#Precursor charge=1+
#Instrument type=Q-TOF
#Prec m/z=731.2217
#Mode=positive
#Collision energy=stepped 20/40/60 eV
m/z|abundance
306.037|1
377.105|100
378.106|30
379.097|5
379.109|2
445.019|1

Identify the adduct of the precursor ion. [2M+Na]+
Monoisotopic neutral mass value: 354.1150
Which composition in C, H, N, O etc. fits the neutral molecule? C18H18N4O2S
Compute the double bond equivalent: 12
